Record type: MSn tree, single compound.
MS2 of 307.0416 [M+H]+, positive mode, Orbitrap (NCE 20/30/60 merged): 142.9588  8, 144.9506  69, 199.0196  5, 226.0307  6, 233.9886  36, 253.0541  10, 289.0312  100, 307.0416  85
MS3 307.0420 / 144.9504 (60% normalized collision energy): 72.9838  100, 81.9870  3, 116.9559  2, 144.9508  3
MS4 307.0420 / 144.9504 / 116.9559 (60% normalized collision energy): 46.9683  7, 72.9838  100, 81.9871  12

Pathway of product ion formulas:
C13H12ClN4OS+, minus C8H10N4 gives C5H2ClOS+, minus CO gives C4H2ClS+
{"formula": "C13H11ClN4OS", "smiles": "CCc1nc2c(NC(=O)c3ccc(Cl)s3)cccn2n1", "name": "5-CHLORO-N-{2-ETHYL-[1,2,4]TRIAZOLO[1,5-A]PYRIDIN-8-YL}THIOPHENE-2-CARBOXAMIDE"}
